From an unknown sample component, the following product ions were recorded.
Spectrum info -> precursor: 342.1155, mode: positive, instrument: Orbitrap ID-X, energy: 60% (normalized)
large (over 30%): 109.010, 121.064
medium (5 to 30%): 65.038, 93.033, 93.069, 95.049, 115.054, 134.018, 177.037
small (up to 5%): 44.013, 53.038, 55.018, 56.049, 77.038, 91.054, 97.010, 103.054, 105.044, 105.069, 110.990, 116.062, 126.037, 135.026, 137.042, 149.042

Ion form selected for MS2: [M+H]+
Empirical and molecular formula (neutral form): C19H19NO3S
SMILES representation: CC(Oc1ccccc1)C(=O)NCC(c1ccsc1)c1ccco1
